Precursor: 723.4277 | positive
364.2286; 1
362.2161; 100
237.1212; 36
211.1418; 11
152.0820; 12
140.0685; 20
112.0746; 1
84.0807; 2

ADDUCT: [2M+H]+
FORMULA: C16H26F3N5O
PRECURSOR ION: C32H53F6N10O2+
FRAGMENTS: 362.2161 C16H27F3N5O+; 237.1212 C10H16F3N2O+; 211.1418 C9H18F3N2+; 152.0820 C7H10N3O+; 140.0685 C5H9F3N+
GROUPS: tertiary amine; urea; pyrrolidine; pyrazole; trifluoromethyl
SMILES: CCCn1cc(NC(=O)N2CCC(CN(CC)CC(F)(F)F)C2)cn1
NAME: 3-{[ethyl(2,2,2-trifluoroethyl)amino]methyl}-N-(1-propyl-1H-pyrazol-4-yl)pyrrolidine-1-carboxamide
INSTRUMENT: Bruker timsTOF Pro 2
COLLISION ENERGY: 20/40/60 eV combined
CCS: 275.6
